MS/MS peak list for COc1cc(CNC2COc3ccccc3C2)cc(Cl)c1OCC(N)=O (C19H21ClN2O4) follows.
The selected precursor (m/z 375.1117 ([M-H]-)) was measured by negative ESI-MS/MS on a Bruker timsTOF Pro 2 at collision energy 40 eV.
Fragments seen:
|| m/z || abundance || assignment ||
|| 154.0073 || 100 || C7H5ClNO- ||
|| 329.0704 || 80 || C17H14ClN2O3- ||
|| 302.0830 || 71 ||  ||
|| 303.0668 || 14 ||  ||
|| 180.9935 || 10 || C8H4ClNO2- ||
|| 313.0757 || 6 || C17H14ClN2O2- ||
|| 315.0908 || 6 || C17H16ClN2O2- ||
|| 207.0328 || 6 || C10H8ClN2O- ||
CCS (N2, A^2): 190.1
